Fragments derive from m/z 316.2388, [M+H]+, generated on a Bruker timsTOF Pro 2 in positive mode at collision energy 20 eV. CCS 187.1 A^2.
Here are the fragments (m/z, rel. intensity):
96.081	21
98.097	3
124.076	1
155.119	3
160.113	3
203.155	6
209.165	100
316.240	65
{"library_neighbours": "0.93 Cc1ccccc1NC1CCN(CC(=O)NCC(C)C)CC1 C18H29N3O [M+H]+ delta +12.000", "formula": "C19H29N3O", "rdbe": "7", "smiles": "c1(NC2CCN(CC(=O)NC3CCCC3)CC2)ccc(C)cc1", "name": "N-cyclopentyl-2-{4-[(4-methylphenyl)amino]piperidin-1-yl}acetamide"}
